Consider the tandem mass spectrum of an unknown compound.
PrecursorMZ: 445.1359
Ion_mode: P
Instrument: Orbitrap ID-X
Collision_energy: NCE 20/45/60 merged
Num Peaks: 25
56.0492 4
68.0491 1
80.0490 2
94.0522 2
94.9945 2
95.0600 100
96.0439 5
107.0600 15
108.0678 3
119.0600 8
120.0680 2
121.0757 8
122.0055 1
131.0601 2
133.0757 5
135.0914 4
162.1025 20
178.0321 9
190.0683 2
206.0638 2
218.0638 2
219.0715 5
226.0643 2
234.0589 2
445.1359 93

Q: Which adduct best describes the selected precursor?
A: [M+H]+
Q: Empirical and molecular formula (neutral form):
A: C21H24N4O3S2
Q: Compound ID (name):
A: 1-{[5-(2-CYCLOPENTYL-1,3-OXAZOL-5-YL)THIOPHEN-2-YL]SULFONYL}-4-(PYRIDIN-2-YL)PIPERAZINE
Q: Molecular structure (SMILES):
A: O=S(=O)(c1ccc(-c2cnc(C3CCCC3)o2)s1)N1CCN(c2ccccn2)CC1
